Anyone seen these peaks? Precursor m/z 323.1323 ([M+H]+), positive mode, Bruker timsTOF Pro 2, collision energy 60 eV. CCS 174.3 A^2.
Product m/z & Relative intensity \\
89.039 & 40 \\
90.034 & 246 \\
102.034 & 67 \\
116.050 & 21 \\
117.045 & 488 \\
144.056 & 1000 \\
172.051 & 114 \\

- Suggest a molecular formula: C15H16F2N4O2
- Structure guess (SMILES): O=C(c1cccc(-c2ncn[nH]2)c1)N1CCC(O)(C(F)F)CC1
